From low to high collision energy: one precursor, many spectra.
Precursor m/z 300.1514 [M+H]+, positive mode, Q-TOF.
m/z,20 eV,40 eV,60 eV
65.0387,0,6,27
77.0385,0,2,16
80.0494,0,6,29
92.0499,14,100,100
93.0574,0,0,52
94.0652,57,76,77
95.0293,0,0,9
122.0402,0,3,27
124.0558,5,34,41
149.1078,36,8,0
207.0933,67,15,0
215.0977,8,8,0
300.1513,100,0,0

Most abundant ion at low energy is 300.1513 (C17H19FN3O+); at high energy it is 92.0499 (C6H6N+).
Base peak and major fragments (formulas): 207.0933 C11H12FN2O+, 149.1078 C9H13N2+, 124.0558 C7H7FN+, 122.0402 C7H5FN+, 94.0652 C6H8N+, 93.0574 C6H7N+, 92.0499 C6H6N+, 80.0494 C5H6N+
Write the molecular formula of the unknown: C17H18FN3O
Output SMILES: CN(Cc1cccnc1)C1CCN(c2ccccc2F)C1=O
Identify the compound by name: 1-(2-fluorophenyl)-3-{methyl[(pyridin-3-yl)methyl]amino}pyrrolidin-2-one
